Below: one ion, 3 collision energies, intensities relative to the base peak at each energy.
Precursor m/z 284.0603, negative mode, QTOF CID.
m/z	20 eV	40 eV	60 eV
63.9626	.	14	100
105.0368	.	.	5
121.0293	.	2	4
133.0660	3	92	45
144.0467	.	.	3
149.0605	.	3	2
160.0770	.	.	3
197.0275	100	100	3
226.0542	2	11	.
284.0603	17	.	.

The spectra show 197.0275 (C9H9O3S-) as the strongest signal at low energy, with 63.9626 (O2S-) taking its place at high energy.
Ion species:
[M-H]-
MolecularFormula:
C12H15NO5S
Candidate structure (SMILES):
c1c(S(=O)(=O)N(C)CC(=O)O)ccc2c1CC(C)O2
